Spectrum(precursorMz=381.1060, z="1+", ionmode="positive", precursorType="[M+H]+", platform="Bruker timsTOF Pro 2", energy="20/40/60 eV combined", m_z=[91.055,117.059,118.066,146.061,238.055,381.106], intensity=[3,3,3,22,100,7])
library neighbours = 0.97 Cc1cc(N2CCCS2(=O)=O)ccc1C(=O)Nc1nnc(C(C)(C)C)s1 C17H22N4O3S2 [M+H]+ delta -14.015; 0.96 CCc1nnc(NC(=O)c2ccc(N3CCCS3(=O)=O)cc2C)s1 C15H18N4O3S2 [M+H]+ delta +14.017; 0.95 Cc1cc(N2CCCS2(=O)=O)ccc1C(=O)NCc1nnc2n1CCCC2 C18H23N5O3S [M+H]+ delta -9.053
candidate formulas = C14H27Cl2FO4S (-1.0 ppm), C9H22Cl2N6O6 (+2.5 ppm), C16H20N4O3S2 (+2.7 ppm); 167 CHNOPSFCl formulas within 10 ppm
formula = C16H20N4O3S2
fragments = 146.061 C9H8NO+, 117.059 C8H7N+, 91.055 C7H7+
smiles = Cc1cc(N2CCCS2(=O)=O)ccc1C(=O)Nc1nnc(C(C)C)s1
name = 4-(1,1-dioxo-1lambda6,2-thiazolidin-2-yl)-2-methyl-N-[5-(propan-2-yl)-1,3,4-thiadiazol-2-yl]benzamide
